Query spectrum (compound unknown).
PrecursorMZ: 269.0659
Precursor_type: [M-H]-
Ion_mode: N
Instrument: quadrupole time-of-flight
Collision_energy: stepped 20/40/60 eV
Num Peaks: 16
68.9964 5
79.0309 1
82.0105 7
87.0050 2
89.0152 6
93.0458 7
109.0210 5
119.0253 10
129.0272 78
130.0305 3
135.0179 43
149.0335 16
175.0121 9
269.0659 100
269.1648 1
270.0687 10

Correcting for [M-H]-, the parent compound comes out at 269.0659 + 1.0073 = 270.0732 Da.
Q: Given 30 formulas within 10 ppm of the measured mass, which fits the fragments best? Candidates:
C11H9F3N4O +1.2 ppm, 85%
C8H10F4N4O2 -3.0 ppm, 75%
C9H14F3N2O2P -4.9 ppm, 79%
C10H14ClF3N2O -5.6 ppm, 72%
C11H9F3N4O explains the most fragment signal, so it is taken as the formula (+1.2 ppm, 8 rings plus double bonds).
Working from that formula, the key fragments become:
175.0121 C6H2F3N2O-, loss of C5H6N2
149.0335 C5H4F3N2-, loss of C6H4N2O
135.0179 C4H2F3N2-, loss of C7H6N2O
129.0272 C5H3F2N2-, loss of C6H5FN2O
119.0253 C6H3N2O-, loss of C5H5F3N2
109.0210 C5H2FN2-, loss of C6H6F2N2O
93.0458 C5H5N2-, loss of C6H3F3N2O
Fragment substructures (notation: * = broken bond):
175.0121 *C(=O)Cn1ccc(C(F)(F)F)n1
149.0335 *Cn1ccc(C(F)(F)F)n1
135.0179 *n1ccc(C(F)(F)F)n1
119.0253 *C(=O)Nc1cccnc1
What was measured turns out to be C(F)(F)(F)c1ccn(CC(=O)Nc2cccnc2)n1, i.e. C11H9F3N4O.
